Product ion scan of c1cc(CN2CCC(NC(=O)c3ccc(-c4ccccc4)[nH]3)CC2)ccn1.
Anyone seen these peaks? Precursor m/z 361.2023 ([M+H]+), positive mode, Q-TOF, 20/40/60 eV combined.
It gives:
tall: 361.203 [C22H25N4O+]; 192.150 [C11H18N3+]; 175.123 [C11H15N2+]; 170.060 [C11H8NO+]; 115.054
medium: 218.129 [C12H16N3O+]
Ion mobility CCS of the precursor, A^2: 195.0
